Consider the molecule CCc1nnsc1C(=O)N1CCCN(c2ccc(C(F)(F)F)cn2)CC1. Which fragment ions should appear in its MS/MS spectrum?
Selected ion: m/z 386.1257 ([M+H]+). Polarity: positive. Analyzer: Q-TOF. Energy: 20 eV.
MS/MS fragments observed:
113.006 426
170.064 169
196.080 153
203.080 256
229.095 202
244.106 440
272.100 219
358.120 999
